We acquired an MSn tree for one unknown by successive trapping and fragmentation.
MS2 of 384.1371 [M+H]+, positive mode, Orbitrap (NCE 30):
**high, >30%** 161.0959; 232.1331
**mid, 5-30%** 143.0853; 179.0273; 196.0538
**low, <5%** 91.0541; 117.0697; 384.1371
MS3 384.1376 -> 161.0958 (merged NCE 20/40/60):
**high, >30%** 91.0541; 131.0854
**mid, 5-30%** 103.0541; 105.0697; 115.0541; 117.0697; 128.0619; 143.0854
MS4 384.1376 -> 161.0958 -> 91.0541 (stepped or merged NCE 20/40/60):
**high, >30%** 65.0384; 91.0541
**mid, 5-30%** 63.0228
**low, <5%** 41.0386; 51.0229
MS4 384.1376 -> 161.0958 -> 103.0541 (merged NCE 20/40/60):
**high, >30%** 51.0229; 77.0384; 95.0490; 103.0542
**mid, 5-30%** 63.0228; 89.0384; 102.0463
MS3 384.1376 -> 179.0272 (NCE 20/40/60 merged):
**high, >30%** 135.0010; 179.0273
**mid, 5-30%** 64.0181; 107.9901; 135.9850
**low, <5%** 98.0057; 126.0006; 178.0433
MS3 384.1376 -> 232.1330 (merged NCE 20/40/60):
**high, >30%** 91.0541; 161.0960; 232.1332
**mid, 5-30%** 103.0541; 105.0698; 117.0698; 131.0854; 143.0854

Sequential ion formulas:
C20H22N3O3S+ -(C9H9N3O2S)-> C11H13O+ -(C4H6O)-> C7H7+
C20H22N3O3S+ -(C9H9N3O2S)-> C11H13O+ -(C3H6O)-> C8H7+
C20H22N3O3S+ -(C12H15NO2)-> C8H7N2OS+
C20H22N3O3S+ -(C6H4N2OS)-> C14H18NO2+
Formula	C20H21N3O3S
Smiles	O=C(NCCn1cnc2ccsc2c1=O)C1(c2ccccc2)CCOCC1
